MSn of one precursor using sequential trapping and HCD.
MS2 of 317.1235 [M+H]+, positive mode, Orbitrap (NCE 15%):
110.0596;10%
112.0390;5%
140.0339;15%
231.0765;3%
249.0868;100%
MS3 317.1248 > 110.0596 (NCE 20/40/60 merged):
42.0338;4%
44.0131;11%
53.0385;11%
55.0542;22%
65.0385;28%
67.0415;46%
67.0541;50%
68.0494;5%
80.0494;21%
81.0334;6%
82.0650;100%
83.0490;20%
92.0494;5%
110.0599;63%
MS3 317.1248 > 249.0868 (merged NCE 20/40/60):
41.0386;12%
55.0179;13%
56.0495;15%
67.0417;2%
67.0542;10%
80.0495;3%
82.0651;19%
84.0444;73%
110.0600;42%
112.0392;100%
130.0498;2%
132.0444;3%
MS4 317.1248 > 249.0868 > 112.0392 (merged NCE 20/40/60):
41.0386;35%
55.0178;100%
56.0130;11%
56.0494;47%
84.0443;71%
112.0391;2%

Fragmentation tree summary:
C15H17N4O4+ -(C9H9N3O3)-> C6H8NO+
C15H17N4O4+ -(C3H4N2)-> C12H13N2O4+ -(C7H7NO2)-> C5H6NO2+
Formula: C15H16N4O4
Smiles: O=C(CN1C(=O)CCC1=O)NCC(c1ccco1)n1cccn1
